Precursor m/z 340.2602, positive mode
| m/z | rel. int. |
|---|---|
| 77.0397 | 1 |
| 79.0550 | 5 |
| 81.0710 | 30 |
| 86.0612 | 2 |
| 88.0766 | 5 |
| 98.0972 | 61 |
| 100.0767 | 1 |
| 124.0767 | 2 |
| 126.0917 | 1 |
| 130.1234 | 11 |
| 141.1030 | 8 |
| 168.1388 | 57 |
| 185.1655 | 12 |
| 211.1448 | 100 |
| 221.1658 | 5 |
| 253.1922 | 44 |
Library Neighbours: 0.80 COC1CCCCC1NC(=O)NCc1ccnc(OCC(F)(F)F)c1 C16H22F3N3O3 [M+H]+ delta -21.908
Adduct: [M+H]+
Formula: C18H33N3O3
Precursor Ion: C18H34N3O3+
Fragments: 211.1448 C11H19N2O2+, 168.1388 C10H18NO+, 98.0972 C6H12N+
Groups: methoxy; tertiary amine; urea; morpholine
Smiles: COC1CCC(NC(=O)NC2CCCCC2N2CCOCC2)CC1
Instrument: Bruker timsTOF Pro 2
Collision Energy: 40 eV
Ccs: 188.4
